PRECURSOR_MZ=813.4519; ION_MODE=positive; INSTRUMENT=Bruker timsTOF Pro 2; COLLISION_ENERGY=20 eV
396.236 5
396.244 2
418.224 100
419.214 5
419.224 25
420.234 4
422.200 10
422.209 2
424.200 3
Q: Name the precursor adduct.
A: [2M+Na]+
Q: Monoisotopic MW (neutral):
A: 395.2321
Q: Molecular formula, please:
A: C22H29N5O2
